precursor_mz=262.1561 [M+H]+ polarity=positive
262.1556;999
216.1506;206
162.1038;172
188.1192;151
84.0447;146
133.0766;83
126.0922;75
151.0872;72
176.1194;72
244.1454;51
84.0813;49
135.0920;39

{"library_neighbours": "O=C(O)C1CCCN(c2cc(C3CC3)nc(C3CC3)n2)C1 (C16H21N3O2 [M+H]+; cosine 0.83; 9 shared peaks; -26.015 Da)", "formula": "C14H19N3O2", "diagnostic_ions": "84.0813 = tetrahydropyridinium (piperidine type)", "smiles": "C(=O)(O)C1CCCN(c2cc(C)nc(C3CC3)n2)C1", "name": "1-(2-cyclopropyl-6-methylpyrimidin-4-yl)piperidine-3-carboxylic acid", "instrument": "Bruker timsTOF Pro 2", "collision_energy": "40 eV"}
